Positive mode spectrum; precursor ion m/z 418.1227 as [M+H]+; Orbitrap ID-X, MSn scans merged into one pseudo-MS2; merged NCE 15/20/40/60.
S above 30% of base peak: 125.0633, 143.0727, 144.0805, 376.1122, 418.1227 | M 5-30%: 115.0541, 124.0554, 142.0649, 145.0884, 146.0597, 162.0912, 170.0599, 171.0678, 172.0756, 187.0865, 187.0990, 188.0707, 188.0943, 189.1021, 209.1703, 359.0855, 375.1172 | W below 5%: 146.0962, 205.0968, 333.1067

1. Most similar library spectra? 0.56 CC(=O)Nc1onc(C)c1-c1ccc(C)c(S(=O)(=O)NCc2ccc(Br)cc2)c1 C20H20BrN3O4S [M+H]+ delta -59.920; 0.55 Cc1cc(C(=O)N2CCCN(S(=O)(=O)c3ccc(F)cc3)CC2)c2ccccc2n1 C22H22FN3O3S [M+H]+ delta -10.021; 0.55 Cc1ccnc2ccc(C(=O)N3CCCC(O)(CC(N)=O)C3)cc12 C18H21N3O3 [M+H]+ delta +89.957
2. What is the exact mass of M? 417.1159
3. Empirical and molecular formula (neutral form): C20H20FN3O4S
4. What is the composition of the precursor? C20H21FN3O4S+
5. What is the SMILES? CC(=O)Nc1onc(C)c1-c1ccc(C)c(S(=O)(=O)Nc2ccc(F)cc2C)c1
6. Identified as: N-(4-{3-[(4-FLUORO-2-METHYLPHENYL)SULFAMOYL]-4-METHYLPHENYL}-3-METHYL-1,2-OXAZOL-5-YL)ACETAMIDE
